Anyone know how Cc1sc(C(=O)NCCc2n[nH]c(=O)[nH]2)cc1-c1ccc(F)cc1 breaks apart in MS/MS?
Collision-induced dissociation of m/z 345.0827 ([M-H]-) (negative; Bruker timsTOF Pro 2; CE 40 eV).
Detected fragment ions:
mz,intensity
191.033,59
190.026,31
171.026,2
159.060,9
153.042,100
110.036,7
98.037,7
Ion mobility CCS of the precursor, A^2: 179.6
